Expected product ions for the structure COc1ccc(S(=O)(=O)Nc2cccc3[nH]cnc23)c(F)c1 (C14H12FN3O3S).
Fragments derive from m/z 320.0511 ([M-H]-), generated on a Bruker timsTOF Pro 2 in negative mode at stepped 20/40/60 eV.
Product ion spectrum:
300.0451[999] C14H10N3O3S-, 125.0405[260] C7H6FO-, 221.0593[251], 220.0513[168], 105.0344[148] C7H5O-, 285.0215[122] C13H7N3O3S-, 189.0026[76] C7H6FO3S-, 192.0566[35]
